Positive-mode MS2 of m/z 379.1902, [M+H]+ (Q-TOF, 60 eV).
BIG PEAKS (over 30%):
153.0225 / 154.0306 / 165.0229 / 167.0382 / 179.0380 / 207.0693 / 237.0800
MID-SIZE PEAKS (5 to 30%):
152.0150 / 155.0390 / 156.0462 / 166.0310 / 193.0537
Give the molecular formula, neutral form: C19H27ClN4O2
Structure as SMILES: CC(C)(C)c1noc(CNc2cc(Cl)ccc2N2CCC(CO)CC2)n1
Identity: [1-(2-{[(3-tert-butyl-1,2,4-oxadiazol-5-yl)methyl]amino}-4-chlorophenyl)piperidin-4-yl]methanol
